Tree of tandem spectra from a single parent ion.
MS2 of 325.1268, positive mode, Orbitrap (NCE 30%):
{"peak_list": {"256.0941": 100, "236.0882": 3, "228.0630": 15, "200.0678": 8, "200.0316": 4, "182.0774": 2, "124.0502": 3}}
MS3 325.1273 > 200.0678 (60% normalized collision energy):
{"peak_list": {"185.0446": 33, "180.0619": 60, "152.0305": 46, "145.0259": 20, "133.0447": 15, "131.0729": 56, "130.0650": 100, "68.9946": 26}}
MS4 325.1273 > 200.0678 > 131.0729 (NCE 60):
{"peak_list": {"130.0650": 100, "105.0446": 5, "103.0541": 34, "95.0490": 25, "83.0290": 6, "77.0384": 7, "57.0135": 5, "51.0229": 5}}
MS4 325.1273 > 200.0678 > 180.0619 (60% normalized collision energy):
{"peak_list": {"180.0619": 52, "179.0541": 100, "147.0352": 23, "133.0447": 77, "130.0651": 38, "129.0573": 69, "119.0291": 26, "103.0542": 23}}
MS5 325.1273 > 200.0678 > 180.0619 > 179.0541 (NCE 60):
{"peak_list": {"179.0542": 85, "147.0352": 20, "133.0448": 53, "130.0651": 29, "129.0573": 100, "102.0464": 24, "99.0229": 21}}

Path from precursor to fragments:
C15H16F3N4O+ -(C5H7N3O)-> C10H9F3N+ -(CF3)-> C9H9N+
C15H16F3N4O+ -(C5H7N3O)-> C10H9F3N+ -(FH)-> C10H8F2N+ -(H)-> C10H7F2N+
- What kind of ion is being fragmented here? [M+H]+
- Elemental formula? C15H15F3N4O
- SMILES: O=C(CCn1ccnn1)N1CCCc2cc(C(F)(F)F)ccc21
